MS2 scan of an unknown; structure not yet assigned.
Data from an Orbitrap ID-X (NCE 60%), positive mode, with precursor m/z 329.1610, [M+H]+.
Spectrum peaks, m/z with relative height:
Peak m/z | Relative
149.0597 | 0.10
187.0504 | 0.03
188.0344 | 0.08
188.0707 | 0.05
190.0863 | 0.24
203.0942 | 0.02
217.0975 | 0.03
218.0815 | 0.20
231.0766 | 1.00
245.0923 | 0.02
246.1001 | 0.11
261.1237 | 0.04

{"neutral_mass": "328.1535", "fragments": "246.1001 C13H14N2O3+, 231.0766 C12H11N2O3+, 218.0815 C12H12NO3+, 190.0863 C11H12NO2+, 188.0707 C11H10NO2+", "formula": "C17H20N4O3", "rdbe": "10", "smiles": "COc1ccc(OC)c2c1cc(C(=O)NCCn1ccnc1)n2C"}
